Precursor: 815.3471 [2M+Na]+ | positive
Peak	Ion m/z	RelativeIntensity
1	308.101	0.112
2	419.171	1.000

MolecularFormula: C21H24N4O4
Formula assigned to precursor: C42H48N8NaO8+
Compound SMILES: O=C(Nc1cccc(C(=O)N2CCCCC2C(=O)O)c1)c1n[nH]c2c1CCCC2
MS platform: Bruker timsTOF Pro 2
Energy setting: 40 eV
CCS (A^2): 282.2
